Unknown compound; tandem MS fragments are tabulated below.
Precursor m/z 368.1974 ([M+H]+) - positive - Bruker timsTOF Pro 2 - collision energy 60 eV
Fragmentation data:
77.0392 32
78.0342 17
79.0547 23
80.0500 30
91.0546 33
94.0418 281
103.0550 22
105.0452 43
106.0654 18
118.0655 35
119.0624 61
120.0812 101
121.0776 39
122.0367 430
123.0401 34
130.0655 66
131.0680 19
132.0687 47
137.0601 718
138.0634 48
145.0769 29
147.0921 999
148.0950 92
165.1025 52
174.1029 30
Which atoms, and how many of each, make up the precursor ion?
C21H26N3O3+
For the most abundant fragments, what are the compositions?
147.0921 C9H11N2+, 137.0601 C8H9O2+, 132.0687 C8H8N2+, 130.0655 C9H8N+, 121.0776 C7H9N2+, 120.0812 C8H10N+, 119.0624 C7H7N2+, 105.0452 C6H5N2+
Peak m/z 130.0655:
C9H8N+
Neutral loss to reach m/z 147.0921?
C12H15NO3
Indicative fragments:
91.0546 = benzyl/tropylium; 77.0392 = phenyl
Formula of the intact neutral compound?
C21H25N3O3
Assigned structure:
COc1cc(CN(C(=O)c2cc(N3CCCC3)ccn2)C2CC2)ccc1O
Compound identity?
N-cyclopropyl-N-[(4-hydroxy-3-methoxyphenyl)methyl]-4-(pyrrolidin-1-yl)pyridine-2-carboxamide
